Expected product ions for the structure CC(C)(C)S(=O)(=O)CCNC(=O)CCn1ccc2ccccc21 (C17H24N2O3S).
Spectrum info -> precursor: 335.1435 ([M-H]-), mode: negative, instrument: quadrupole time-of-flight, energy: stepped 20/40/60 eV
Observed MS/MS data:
mass height ion
335.143 10 C17H23N2O3S-
279.081 37 C13H15N2O3S-
187.089 17 C11H11N2O-
135.048 4 C5H11O2S-
121.033 100 C4H9O2S-
116.051 20 C8H6N-
78.987 12 CH3O2S-
63.963 22 O2S-
